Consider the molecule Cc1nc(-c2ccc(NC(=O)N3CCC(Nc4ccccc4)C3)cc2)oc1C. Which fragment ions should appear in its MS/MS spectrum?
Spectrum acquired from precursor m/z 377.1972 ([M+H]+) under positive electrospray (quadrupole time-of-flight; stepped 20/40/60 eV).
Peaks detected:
Large (above 30% of base peak)	189.103	215.082
Medium (5-30%)	118.066	145.040	146.025	146.097	161.072	377.198
CCS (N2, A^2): 205.9
